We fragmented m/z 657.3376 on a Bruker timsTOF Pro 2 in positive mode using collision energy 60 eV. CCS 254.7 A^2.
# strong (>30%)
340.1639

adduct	[2M+Na]+
neutral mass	317.1739
formula	C17H23N3O3
fragments	340.1639 C17H23N3NaO3+
